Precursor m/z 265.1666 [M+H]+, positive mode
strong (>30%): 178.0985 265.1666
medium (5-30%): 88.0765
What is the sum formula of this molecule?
C13H20N4O2
Top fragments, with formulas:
178.0985 C9H12N3O+, 88.0765 C4H10NO+
Which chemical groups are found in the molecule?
urea, morpholine, pyrimidine
2D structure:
CC(C)(C)c1ncc(NC(=O)N2CCOCC2)cn1
Which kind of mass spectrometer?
Bruker timsTOF Pro 2
Energy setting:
20 eV
Collision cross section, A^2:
169.4
